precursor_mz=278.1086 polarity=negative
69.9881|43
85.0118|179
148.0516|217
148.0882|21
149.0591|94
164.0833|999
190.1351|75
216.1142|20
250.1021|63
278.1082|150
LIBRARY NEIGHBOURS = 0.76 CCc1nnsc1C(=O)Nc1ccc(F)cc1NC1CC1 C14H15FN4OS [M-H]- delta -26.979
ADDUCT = [M-H]-
CANDIDATE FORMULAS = C12H23ClNO2P (+1.4 ppm), C12H17N5OS (+1.8 ppm), C9H18FN5O2S (-2.3 ppm), C10H19FN3O3P (+3.8 ppm), C14H18ClN3O (+7.3 ppm); 21 CHNOPSFCl formulas within 10 ppm
FORMULA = C12H17N5OS
PRECURSOR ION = C12H16N5OS-
FRAGMENTS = 164.0833 C8H10N3O-; 149.0591 C7H7N3O-; 148.0516 C7H6N3O-
SMILES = C(C)(C)(C)c1cc(NC(=O)c2snnc2CC)[nH]n1
INSTRUMENT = Bruker timsTOF Pro 2
COLLISION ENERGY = stepped 20/40/60 eV
CCS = 169.9
